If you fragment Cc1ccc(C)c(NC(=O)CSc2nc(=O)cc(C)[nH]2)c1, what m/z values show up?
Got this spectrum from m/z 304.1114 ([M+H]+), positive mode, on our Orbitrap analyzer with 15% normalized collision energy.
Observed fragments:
#m/z	Relative	annotation
122.096	107	C8H12N+
155.027	27	C6H7N2OS+
176.107	125
183.022	999	C7H7N2O2S+
304.112	106	C15H18N3O2S+
